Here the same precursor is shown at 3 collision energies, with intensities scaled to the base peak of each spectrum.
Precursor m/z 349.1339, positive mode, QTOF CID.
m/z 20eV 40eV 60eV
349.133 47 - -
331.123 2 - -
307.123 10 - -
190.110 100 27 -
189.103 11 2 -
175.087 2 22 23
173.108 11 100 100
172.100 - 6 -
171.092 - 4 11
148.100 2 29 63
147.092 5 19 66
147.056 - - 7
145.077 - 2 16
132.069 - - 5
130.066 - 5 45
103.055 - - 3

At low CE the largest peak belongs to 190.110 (C11H14N2O+); by high CE, 173.108 (C11H13N2+) is largest.
adduct: [M+H]+
fragments: 190.110 C11H14N2O+; 189.103 C11H13N2O+; 175.087 C10H11N2O+; 173.108 C11H13N2+; 171.092 C11H11N2+; 148.100 C9H12N2+; 147.092 C9H11N2+; 145.077 C9H9N2+
formula: C16H20N4O3S
smiles: CC(=O)Nc1cccc2c1N(S(=O)(=O)c1cn(C)c(C)n1)CCC2
name: N-{1-[(1,2-dimethyl-1H-imidazol-4-yl)sulfonyl]-1,2,3,4-tetrahydroquinolin-8-yl}acetamide
